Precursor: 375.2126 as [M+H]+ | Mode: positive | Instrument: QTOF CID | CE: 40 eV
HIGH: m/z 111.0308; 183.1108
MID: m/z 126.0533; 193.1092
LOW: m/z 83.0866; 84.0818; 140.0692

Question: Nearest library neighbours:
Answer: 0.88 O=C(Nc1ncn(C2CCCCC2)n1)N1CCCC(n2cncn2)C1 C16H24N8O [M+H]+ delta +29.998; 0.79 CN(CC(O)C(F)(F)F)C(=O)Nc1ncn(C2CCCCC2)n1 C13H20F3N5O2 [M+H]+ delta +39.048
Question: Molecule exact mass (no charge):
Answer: 374.2042
Question: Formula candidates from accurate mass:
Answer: C12H27N10O2P (-0.8 ppm), C13H27ClN10O (-1.2 ppm), C16H25F3N6O (+3.0 ppm), C16H33F3N2S2 (+4.3 ppm); 57 CHNOPSFCl formulas within 10 ppm
Question: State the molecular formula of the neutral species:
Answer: C16H25F3N6O
Question: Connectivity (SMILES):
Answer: CC1CN(C(=O)Nc2ncn(C3CCCCC3)n2)CCN1CC(F)(F)F
Question: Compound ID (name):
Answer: N-(1-cyclohexyl-1H-1,2,4-triazol-3-yl)-3-methyl-4-(2,2,2-trifluoroethyl)piperazine-1-carboxamide
